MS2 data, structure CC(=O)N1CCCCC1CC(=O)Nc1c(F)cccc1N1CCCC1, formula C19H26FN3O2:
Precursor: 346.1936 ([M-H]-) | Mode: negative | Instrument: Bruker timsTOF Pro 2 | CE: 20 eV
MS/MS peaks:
        m/z  norm. int.  Annotation
===================================
    326.188        1000 C19H24N3O2-
    346.195         767 C19H25FN3O2-
    304.184         402 C17H23FN3O-
    284.178         143
    150.092          22    C9H12NO-
CCS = 186.5
